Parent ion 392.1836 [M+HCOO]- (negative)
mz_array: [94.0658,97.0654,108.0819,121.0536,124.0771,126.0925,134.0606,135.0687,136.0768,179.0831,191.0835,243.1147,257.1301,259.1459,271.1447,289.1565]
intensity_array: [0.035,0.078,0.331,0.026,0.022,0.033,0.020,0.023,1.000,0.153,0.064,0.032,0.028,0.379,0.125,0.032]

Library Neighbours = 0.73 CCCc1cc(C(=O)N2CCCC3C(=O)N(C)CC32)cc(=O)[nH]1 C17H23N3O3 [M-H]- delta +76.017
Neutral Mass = 347.1845
Candidate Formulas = C18H25N3O4 (+2.6 ppm), C15H29ClF3NO2 (+4.3 ppm), C14H29F3NO3P (+4.8 ppm); 35 CHNOPSFCl formulas within 10 ppm
Formula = C18H25N3O4
Fragments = 271.1447 C16H19N2O2-, 259.1459 C15H19N2O2-, 191.0835 C10H11N2O2-, 179.0831 C9H11N2O2-, 136.0768 C8H10NO-, 108.0819 C7H10N-, 97.0654 C6H9O-, 94.0658 C6H8N-
Groups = amide; pyridine; pyrrolidine
Smiles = CNC(=O)C12CCOCC1CN(C(=O)c1cc(O)nc(C(C)C)c1)C2
Instrument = Bruker timsTOF Pro 2
Collision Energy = 60 eV
Ccs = 195.2
